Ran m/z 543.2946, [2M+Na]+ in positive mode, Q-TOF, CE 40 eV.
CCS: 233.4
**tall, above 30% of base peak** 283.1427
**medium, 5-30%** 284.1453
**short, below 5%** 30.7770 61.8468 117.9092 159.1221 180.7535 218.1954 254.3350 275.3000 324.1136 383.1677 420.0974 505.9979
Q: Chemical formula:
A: C15H20N2O2
Q: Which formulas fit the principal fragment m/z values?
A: 283.1427 C15H20N2NaO2+
